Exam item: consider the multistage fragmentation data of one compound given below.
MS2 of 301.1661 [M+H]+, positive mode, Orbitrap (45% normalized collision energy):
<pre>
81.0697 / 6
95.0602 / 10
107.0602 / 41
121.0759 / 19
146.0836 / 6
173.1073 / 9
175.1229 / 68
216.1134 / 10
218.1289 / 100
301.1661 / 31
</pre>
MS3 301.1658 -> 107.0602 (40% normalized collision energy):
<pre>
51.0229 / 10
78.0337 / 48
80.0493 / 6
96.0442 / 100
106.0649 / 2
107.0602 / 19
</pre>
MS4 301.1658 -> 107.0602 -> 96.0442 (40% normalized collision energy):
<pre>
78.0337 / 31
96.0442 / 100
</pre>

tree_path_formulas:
C16H21N4O2+ -(C10H14N2O2)-> C6H7N2+
1. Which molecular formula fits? C16H20N4O2
2. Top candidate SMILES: N1(c2ccccn2)CCC(CNC(=O)c2cc(C)on2)CC1
